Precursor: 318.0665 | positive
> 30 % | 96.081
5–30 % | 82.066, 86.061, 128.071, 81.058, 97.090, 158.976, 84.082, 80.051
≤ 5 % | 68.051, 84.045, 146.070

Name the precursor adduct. [M+H]+
Formula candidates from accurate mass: C14H17Cl2NO3 (+2.1 ppm), C11H5F2N9O (+2.2 ppm), C11H8FN9S (-4.8 ppm); 67 CHNOPSFCl formulas within 10 ppm
Neutral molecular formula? C14H17Cl2NO3
Deduced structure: O=C(O)CCN1CCCC(Oc2ccc(Cl)c(Cl)c2)C1
Which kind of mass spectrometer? Bruker timsTOF Pro 2
CE: 60 eV
Collision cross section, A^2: 171.8
